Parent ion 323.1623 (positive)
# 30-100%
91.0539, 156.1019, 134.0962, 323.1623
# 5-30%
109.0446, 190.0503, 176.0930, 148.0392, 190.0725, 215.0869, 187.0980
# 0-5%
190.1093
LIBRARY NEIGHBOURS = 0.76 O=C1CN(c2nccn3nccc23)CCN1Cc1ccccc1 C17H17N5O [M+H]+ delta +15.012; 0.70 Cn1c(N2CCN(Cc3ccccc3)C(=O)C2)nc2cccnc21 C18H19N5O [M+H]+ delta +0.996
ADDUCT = [M+H]+
FORMULA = C17H18N6O
SMILES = Cn1ncc2c(N3CCN(Cc4ccccc4)C(=O)C3)ncnc21
NAME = 1-benzyl-4-{1-methyl-1H-pyrazolo[3,4-d]pyrimidin-4-yl}piperazin-2-one
INSTRUMENT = Orbitrap ID-X
COLLISION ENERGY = NCE 30%
